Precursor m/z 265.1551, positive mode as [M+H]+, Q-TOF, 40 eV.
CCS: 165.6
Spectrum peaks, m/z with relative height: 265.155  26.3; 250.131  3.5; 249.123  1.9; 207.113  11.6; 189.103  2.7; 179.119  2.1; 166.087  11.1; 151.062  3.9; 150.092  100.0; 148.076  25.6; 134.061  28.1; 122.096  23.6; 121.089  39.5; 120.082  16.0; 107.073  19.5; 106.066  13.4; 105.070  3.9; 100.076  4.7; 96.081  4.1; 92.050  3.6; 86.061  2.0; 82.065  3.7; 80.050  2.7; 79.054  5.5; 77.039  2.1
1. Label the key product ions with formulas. 150.092 C9H12NO+, 148.076 C9H10NO+, 134.061 C8H8NO+, 122.096 C8H12N+, 121.089 C8H11N+
2. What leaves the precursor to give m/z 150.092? C5H9NO2
3. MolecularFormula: C14H20N2O3
4. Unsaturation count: 6
5. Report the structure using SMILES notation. CC(C)c1ccc(C(=O)N2CC(O)CC2CO)cn1
6. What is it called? (3R,5S)-5-(hydroxymethyl)-1-[6-(propan-2-yl)pyridine-3-carbonyl]pyrrolidin-3-ol
